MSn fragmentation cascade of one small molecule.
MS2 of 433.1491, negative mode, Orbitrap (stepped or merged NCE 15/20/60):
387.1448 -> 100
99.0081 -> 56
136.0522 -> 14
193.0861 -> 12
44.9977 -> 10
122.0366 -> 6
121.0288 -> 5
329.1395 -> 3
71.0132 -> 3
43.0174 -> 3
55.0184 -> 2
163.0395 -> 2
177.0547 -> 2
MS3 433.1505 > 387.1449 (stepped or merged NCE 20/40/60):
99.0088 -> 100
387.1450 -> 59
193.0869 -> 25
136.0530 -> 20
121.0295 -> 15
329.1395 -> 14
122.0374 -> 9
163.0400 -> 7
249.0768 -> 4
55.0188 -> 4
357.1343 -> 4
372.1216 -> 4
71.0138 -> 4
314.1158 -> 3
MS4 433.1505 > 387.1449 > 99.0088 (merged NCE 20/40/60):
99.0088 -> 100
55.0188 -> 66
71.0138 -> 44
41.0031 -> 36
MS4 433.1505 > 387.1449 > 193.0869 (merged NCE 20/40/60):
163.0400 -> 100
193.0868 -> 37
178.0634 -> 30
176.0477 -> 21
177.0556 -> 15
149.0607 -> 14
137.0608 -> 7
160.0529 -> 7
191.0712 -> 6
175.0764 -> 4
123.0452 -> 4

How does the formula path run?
C22H25O9- -(CH2O2)-> C21H23O7- -(C17H20O4)-> C4H3O3-
C22H25O9- -(CH2O2)-> C21H23O7- -(C10H10O4)-> C11H13O3-
Name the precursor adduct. [M+HCOO]-
Give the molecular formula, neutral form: C21H24O7
Best-matching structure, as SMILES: COc1cc(CC2(O)C(=O)OCC2Cc2ccc(OC)c(OC)c2)ccc1O
What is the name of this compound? Trachelogenin
